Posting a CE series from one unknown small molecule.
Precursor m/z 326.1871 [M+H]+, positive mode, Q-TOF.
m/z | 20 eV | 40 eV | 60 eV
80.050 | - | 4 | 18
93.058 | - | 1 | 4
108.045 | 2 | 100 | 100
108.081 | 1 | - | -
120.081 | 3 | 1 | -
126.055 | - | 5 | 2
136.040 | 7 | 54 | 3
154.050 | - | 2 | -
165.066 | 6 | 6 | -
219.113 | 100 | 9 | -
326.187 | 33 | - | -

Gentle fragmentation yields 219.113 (C12H15N2O2+) as the main ion, while stronger fragmentation makes 108.045 (C6H6NO+) the main ion.
Major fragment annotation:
219.113 C12H15N2O2+; 136.040 C7H6NO2+; 108.045 C6H6NO+; 80.050 C5H6N+
Chemical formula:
C19H23N3O2
Putative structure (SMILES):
Cc1cc(O)nc(C(=O)N2CCC(N(C)c3ccccc3)CC2)c1
